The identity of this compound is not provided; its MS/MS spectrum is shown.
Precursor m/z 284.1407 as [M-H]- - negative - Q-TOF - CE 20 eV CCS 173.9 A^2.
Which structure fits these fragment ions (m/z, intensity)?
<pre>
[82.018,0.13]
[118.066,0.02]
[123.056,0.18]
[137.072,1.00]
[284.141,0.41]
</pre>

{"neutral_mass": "285.1477", "fragments": "137.072 C7H9N2O-, 123.056 C6H7N2O-", "formula": "C16H19N3O2", "rdbe": "9", "groups": "amide, benzene ring, pyrimidine", "smiles": "c1ccc(C)c(CNC(=O)Cn2cnc(C)c(C)c2=O)c1"}
